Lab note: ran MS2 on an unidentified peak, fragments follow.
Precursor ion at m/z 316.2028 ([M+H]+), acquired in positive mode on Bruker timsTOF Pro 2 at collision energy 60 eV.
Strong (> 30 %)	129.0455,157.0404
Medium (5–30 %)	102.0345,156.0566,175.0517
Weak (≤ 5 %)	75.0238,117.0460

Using [M+H]+, the arithmetic 316.2028 - 1.0073 gives 315.1955 Da for M.
Within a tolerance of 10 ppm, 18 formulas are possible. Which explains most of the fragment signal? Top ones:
C9H27FN7O2P +2.3 ppm, 8%
C16H30NO3P -2.6 ppm, 84%
C18H25N3O2 +2.7 ppm, 100%
C17H30ClNO2 -3.1 ppm, 33%
C13H26ClN7 +5.4 ppm, 55%
The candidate C18H25N3O2 wins on explained fragment intensity; error +2.7 ppm, RDBE 8.
Can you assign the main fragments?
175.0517 C9H7N2O2+, loss of C9H19N
157.0404 C9H5N2O+, loss of C9H21NO
156.0566 C9H6N3+, loss of C9H20O2
129.0455 C8H5N2+, loss of C10H21NO2
102.0345 C7H4N+, loss of C11H22N2O2
Our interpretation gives N-[(2R)-1-cyclohexylpropan-2-yl]-2-(hydroxymethyl)-1H-1,3-benzodiazole-4-carboxamide (C18H25N3O2): CC(CC1CCCCC1)NC(=O)c1cccc2[nH]c(CO)nc12
Why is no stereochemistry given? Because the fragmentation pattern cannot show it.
